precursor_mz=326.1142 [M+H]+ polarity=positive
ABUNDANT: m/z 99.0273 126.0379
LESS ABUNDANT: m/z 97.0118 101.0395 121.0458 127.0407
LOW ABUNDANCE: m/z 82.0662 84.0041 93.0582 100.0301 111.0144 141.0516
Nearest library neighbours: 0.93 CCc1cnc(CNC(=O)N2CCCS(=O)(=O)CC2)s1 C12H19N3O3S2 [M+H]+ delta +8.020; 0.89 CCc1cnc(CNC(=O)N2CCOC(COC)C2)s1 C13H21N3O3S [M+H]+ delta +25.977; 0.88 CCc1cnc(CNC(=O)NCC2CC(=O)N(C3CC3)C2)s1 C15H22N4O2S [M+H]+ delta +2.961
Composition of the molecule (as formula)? C15H17F2N3OS
Peak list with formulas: 141.0516 C8H7F2+
Proposed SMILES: CCc1cnc(CNC(=O)NCCc2cc(F)cc(F)c2)s1
Instrument: Bruker timsTOF Pro 2
Which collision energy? 60 eV
Collision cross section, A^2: 167.8
